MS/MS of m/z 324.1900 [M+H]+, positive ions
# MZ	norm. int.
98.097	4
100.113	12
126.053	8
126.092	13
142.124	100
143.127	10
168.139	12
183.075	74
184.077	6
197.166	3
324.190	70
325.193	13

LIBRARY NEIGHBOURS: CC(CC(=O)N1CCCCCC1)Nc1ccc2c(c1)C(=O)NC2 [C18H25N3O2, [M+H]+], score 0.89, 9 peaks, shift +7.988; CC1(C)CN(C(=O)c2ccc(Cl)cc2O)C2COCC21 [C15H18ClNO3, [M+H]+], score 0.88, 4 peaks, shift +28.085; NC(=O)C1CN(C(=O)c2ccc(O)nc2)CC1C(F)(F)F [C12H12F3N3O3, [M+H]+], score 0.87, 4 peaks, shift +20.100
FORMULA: C14H24F3N3O2
PRECURSOR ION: C14H25F3N3O2+
FRAGMENTS: 183.075 C6H10F3N2O+; 142.124 C8H16NO+; 126.092 C7H12NO+
RDBE: 3
NAME: 2-{[4-(azepan-1-yl)-4-oxobutan-2-yl]amino}-N-(2,2,2-trifluoroethyl)acetamide
SMILES: CC(CC(=O)N1CCCCCC1)NCC(=O)NCC(F)(F)F
INSTRUMENT: Bruker timsTOF Pro 2
COLLISION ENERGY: stepped 20/40/60 eV
CCS: 179.5
